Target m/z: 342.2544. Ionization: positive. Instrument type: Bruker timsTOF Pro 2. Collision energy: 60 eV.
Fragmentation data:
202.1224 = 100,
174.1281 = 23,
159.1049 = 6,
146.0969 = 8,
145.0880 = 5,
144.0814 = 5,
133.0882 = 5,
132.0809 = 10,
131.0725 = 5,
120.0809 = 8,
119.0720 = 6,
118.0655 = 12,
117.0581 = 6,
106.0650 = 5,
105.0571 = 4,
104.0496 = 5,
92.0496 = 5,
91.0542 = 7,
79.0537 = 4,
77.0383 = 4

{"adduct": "[M+H]+", "formula": "C21H31N3O", "smiles": "O=C(c1ccc(N2CCCCCC2)cc1)N(C1CCNCC1)C1CC1"}
